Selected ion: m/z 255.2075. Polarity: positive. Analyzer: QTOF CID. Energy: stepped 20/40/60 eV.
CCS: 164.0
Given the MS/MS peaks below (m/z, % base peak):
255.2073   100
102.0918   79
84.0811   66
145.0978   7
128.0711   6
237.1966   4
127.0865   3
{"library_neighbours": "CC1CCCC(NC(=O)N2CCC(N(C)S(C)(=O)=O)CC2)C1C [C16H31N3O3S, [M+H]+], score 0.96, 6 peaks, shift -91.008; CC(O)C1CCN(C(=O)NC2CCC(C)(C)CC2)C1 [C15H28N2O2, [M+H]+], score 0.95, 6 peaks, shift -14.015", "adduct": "[M+H]+", "neutral_mass": "254.1994", "candidate_formulas": "C14H26N2O2 (+3.1 ppm), C7H23FN8O (+9.2 ppm)", "formula": "C14H26N2O2", "smiles": "CC1CCCC(NC(=O)N2CCCC(O)C2)CC1"}
